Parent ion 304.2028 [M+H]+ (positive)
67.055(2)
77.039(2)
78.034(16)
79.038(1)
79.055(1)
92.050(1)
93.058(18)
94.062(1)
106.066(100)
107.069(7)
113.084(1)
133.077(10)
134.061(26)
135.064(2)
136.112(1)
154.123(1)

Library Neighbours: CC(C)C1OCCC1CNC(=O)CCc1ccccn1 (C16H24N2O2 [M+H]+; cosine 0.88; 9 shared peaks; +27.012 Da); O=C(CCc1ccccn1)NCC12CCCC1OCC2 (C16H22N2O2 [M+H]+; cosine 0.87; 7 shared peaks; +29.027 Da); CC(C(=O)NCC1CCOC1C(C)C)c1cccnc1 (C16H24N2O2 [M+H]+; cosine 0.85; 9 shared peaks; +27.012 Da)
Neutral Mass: 303.1947
Formula: C17H25N3O2
Fragments: 134.061 C8H8NO+, 106.066 C7H8N+, 93.058 C6H7N+
Groups: amide, alcohol, tertiary amine, pyridine, pyrrolidine
Smiles: O=C(CCc1ccccn1)NC1CCCC1N1CCC(O)C1
Name: N-[(1R,2S)-2-(3-hydroxypyrrolidin-1-yl)cyclopentyl]-3-(pyridin-2-yl)propanamide
Instrument: Bruker timsTOF Pro 2
Collision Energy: 60 eV
Ccs: 172.6
